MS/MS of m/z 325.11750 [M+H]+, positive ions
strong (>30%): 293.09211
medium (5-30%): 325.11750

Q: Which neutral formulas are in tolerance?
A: C15H20ClF3O2 (-0.5 ppm), C18H16N2O4 (-2.4 ppm), C11H16N8O2S (-4.5 ppm); 32 CHNOPSFCl formulas within 5 ppm
Q: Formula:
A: C18H16N2O4
Q: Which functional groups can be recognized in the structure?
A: ester, phenol, methoxy, benzene ring, imidazole
Q: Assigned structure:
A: COC(=O)c1ncn(-c2ccc(OC)cc2)c1-c1ccccc1O
Q: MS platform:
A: Orbitrap ID-X
Q: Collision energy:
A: NCE 15%
